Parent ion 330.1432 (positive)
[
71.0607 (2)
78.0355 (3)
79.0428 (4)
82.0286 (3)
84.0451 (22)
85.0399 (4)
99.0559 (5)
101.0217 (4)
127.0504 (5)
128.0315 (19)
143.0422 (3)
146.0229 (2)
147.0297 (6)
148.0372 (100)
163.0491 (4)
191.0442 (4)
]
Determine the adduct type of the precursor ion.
[M+H]+
Exact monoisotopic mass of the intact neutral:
329.1351
Candidate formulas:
C10H16FN9O3 (-0.3 ppm), C12H19F4N3O3 (-1.0 ppm), C15H18F3N3O2 (+2.5 ppm), C9H21ClFN7O3 (-5.8 ppm), C12H19N5O6 (+7.3 ppm); 50 CHNOPSFCl formulas within 10 ppm
Formula:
C15H18F3N3O2
Which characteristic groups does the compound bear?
amide, lactam, pyridine, trifluoromethyl
Predicted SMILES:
CC(C)(C)N1CC(NC(=O)c2ccncc2C(F)(F)F)CC1=O
Instrument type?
Bruker timsTOF Pro 2
Which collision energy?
60 eV
